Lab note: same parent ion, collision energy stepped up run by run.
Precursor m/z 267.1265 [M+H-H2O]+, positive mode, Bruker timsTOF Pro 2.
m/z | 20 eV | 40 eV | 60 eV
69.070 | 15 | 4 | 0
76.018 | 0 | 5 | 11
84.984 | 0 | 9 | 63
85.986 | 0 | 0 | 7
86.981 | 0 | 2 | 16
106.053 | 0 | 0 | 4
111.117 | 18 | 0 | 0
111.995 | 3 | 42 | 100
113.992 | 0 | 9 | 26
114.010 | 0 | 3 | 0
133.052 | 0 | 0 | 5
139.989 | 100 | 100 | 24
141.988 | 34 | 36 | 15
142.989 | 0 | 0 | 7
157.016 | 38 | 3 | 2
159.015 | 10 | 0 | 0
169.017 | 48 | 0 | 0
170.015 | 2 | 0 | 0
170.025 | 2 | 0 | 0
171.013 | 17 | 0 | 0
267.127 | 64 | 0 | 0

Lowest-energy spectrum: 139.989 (C6H3ClNO+) on top. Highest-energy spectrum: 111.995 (C5H3ClN+) on top.
Which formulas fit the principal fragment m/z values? 169.017 C7H6ClN2O+, 157.016 C6H6ClN2O+, 139.989 C6H3ClNO+, 111.995 C5H3ClN+, 111.117 C8H15+, 76.018 C5H2N+, 69.070 C5H9+
Formula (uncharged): C14H21ClN2O2
SMILES: CCC(CC)(CCO)CNC(=O)c1ccncc1Cl
